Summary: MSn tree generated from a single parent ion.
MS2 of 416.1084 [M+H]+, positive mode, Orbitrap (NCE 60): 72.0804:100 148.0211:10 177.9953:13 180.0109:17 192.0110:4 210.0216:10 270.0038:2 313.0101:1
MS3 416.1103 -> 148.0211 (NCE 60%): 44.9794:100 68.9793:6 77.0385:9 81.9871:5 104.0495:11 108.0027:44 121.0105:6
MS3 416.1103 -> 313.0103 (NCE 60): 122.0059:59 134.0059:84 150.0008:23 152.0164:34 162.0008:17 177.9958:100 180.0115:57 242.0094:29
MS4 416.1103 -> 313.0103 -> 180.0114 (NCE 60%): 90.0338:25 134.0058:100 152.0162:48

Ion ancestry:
C20H22N3O3S2+ -(C12H16N2O3S)-> C8H6NS+
C20H22N3O3S2+ -(C5H13NO)-> C15H9N2O2S2+ -(C7H3NS)-> C8H6NO2S+
Q: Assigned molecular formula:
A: C20H21N3O3S2
Q: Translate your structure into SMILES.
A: COC(=O)c1c(NC(=O)c2nc3ccccc3s2)sc2c1CCN(C(C)C)C2
